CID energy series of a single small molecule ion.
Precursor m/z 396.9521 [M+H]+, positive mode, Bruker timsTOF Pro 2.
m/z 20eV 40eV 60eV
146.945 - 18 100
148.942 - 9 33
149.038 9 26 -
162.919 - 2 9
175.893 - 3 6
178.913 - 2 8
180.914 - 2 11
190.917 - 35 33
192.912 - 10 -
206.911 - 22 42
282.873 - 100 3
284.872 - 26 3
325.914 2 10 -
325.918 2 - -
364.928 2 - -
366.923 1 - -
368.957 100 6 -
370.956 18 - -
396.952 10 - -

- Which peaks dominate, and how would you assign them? 368.957 C10H14BrN2O4S2+, 325.914 C8H9BrNO4S2+, 282.873 C6H4BrO4S2+, 206.911 C5H4BrO2S+, 190.917 C5H4BrOS+, 149.038 C4H9N2O2S+
- Identify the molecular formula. C11H13BrN2O5S2
- Identified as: methyl 4-bromo-5-[(2-methyl-3-oxopiperazin-1-yl)sulfonyl]thiophene-2-carboxylate
- Please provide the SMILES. COC(=O)c1cc(Br)c(S(=O)(=O)N2CCNC(=O)C2C)s1
